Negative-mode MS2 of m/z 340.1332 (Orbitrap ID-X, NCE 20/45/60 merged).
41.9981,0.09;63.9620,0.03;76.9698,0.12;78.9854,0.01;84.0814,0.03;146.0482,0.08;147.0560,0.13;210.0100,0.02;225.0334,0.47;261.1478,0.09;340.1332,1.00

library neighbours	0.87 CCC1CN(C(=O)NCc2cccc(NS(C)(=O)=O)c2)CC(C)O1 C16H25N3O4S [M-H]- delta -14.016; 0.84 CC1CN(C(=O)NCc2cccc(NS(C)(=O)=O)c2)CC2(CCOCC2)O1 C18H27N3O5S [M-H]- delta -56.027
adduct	[M-H]-
candidate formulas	C16H16FN7O (+1.3 ppm), C15H23N3O4S (-1.3 ppm), C23H19NO2 (-3.2 ppm); 26 CHNOPSFCl formulas within 5 ppm
formula	C15H23N3O4S
diagnostic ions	41.9981 = cyanate
rdbe	6
name	N-[(3-methanesulfonamidophenyl)methyl]-2-methyl-1,4-oxazepane-4-carboxamide
smiles	CC1CN(C(=O)NCc2cccc(NS(C)(=O)=O)c2)CCCO1
